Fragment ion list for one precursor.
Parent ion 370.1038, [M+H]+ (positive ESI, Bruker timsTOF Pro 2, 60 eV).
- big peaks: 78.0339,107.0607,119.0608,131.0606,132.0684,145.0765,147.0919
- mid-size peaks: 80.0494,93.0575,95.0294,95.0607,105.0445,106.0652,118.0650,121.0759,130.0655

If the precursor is [M+H]+, then M = 370.1038 - 1.0073 = 369.0965 Da.
We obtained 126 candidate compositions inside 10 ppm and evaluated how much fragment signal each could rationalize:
C16H15ClF3N5 -0.8 ppm, 100%
C14H11F4N7O +1.1 ppm, 100%
C16H17F2N3O3S +1.8 ppm, 100%
C15H16FN3O7 -1.9 ppm, 100%
C11H12F5N7O2 -2.0 ppm, 100%
Although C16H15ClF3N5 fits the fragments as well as C16H17F2N3O3S does, the formula is C16H17F2N3O3S (+1.8 ppm, RDBE 9).
Fragment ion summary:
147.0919 C9H11N2+, loss of C7H7F2NO3S
145.0765 C9H9N2+, loss of C7H9F2NO3S
132.0684 C8H8N2+, loss of C8H10F2NO3S
131.0606 C8H7N2+, loss of C8H11F2NO3S
130.0655 C9H8N+, loss of C7H10F2N2O3S
119.0608 C7H7N2+, loss of C9H11F2NO3S
107.0607 C6H7N2+, loss of C10H11F2NO3S
80.0494 C5H6N+, loss of C11H12F2N2O3S
78.0339 C5H4N+, loss of C11H14F2N2O3S
Cleaved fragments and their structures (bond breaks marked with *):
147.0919 *C1CCN(c2ccccn2)C1
145.0765 *C1CCN(c2ccccn2)C1
132.0684 *CCN(C*)c1ccccn1
131.0606 *CCN(C*)c1ccccn1
Note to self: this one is C(F)(F)Oc1ccccc1S(=O)(=O)NC1CCN(c2ccccn2)C1, C16H17F2N3O3S.
